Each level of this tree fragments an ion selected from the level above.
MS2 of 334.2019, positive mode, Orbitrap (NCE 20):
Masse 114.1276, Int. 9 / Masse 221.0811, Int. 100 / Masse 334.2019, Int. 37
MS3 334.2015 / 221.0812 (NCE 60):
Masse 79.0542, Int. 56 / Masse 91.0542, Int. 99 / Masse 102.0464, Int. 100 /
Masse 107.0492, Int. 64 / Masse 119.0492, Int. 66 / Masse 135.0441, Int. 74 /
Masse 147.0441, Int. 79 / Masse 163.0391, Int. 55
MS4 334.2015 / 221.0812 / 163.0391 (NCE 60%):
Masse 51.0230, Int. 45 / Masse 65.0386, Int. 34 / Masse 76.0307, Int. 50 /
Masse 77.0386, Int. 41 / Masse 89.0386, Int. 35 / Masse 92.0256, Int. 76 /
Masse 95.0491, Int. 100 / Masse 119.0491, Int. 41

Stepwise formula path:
C19H28NO4+, minus C7H15N gives C12H13O4+, minus C3H6O gives C9H7O3+
Adduct: [M+H]+
Formula: C19H27NO4
Smiles: COc1cc(C=CC(=O)N2CCCCCCC2)cc(OC)c1OC
Name: Cinoctramide
